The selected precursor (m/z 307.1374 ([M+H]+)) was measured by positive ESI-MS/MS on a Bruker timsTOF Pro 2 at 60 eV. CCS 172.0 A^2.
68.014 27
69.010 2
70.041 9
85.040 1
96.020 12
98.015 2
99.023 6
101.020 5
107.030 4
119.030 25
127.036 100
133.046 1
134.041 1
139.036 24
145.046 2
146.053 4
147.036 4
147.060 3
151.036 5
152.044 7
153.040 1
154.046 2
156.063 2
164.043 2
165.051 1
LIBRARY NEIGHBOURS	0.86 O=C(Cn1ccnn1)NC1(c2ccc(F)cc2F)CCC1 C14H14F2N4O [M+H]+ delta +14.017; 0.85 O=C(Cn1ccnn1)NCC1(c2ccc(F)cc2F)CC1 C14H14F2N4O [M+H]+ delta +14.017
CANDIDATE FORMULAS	C10H14N10O2 (0.0 ppm), C15H16F2N4O (+3.0 ppm), C11H23N4O2PS (+7.2 ppm); 32 CHNOPSFCl formulas within 10 ppm
FORMULA	C15H16F2N4O
RDBE	9
GROUPS	amide, benzene ring, aryl fluoride
SMILES	CCn1nncc1C(=O)NC1(c2ccc(F)cc2F)CCC1
